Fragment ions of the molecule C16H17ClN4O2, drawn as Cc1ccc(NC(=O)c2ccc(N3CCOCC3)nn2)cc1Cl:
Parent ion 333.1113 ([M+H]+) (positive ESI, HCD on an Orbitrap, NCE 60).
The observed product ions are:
{44.0494, 15}
{56.0493, 20}
{65.0384, 14}
{68.0493, 6}
{79.0288, 8}
{80.0493, 7}
{86.0598, 7}
{95.0602, 22}
{120.0554, 7}
{122.0711, 16}
{136.0755, 54}
{140.0260, 100}
{164.0704, 43}
{168.0210, 10}
{210.0874, 20}
{289.0854, 7}
